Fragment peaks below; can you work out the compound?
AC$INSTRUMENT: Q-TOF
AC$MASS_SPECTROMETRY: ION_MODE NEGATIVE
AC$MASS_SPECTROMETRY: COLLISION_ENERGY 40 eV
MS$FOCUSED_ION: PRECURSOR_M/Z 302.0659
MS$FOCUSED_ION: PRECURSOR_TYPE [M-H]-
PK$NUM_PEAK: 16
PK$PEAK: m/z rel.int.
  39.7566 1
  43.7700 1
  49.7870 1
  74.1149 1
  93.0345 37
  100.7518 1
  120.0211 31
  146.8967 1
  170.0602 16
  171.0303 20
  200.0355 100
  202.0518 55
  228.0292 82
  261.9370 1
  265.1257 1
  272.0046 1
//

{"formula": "C15H13NO6", "smiles": "Cc1oc(CNC(=O)c2ccc3c(c2)OCO3)cc1C(=O)O"}
